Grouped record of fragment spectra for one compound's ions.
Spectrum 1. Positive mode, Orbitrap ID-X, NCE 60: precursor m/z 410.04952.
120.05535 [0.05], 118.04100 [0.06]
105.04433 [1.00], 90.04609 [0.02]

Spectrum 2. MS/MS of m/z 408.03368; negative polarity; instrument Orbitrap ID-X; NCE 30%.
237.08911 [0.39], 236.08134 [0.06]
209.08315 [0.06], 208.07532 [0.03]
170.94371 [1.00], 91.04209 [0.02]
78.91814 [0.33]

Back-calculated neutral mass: 409.0422 from 410.04952 as [M+H]+; 409.0410 from 408.03368 as [M-H]-.
formula	C20H16BrN3O2
fragments	from the [M+H]+ precursor, 120.05535 C6H6N3+, 105.04433 C6H5N2+
smiles	O=C(NN=Cc1ccncc1)c1ccc(COc2ccccc2Br)cc1
